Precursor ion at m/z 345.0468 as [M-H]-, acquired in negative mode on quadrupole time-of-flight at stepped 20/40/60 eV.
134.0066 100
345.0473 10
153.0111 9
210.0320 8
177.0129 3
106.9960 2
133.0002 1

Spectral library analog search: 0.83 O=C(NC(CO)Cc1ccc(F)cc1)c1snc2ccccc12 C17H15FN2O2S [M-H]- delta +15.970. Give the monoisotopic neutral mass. 346.0543. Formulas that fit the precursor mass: C17H15ClN2O2S (-0.6 ppm), C7H15F4N2O7P (-3.5 ppm), C14H15FO7S (+5.3 ppm); 124 CHNOPSFCl formulas within 10 ppm. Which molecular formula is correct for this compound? C17H15ClN2O2S. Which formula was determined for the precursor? C17H14ClN2O2S-. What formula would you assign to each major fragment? 210.0320 C10H9ClNO2-; 153.0111 C8H6ClO-; 134.0066 C7H4NS-. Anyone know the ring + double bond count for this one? 11. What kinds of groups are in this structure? amide; alcohol; benzene ring; aryl chloride. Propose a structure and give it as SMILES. O=C(NCC(CO)c1ccc(Cl)cc1)c1snc2ccccc12.
